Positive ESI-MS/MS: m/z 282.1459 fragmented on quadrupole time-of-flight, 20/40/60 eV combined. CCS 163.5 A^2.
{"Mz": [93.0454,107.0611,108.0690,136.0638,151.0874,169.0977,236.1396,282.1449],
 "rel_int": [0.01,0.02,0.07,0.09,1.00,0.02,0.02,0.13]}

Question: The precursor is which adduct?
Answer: [M+H]+
Question: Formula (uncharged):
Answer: C13H19N3O4
Question: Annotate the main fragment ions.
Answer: 151.0874 C8H11N2O+, 136.0638 C7H8N2O+, 108.0690 C6H8N2+
Question: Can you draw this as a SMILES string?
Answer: CC(C)c1cc(C(=O)N2CCOC(C(=O)O)C2)nn1C
